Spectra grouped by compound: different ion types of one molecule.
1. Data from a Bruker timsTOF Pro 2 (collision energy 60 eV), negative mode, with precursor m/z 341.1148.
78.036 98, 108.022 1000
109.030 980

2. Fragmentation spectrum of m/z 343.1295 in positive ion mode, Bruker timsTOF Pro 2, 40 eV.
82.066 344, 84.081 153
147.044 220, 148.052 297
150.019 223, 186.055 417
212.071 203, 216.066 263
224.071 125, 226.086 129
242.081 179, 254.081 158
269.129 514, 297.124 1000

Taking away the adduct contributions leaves 342.1221 from 341.1148 as [M-H]-, 342.1222 from 343.1295 as [M+H]+.
- Chemical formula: C18H18N2O5
- Base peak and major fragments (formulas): from the [M-H]- precursor, 109.030 C6H5O2-; 108.022 C6H4O2-; 78.036 C5H4N-
- SMILES: CCN(CC1COc2ccccc2O1)C(=O)c1ccc(C(=O)O)nc1
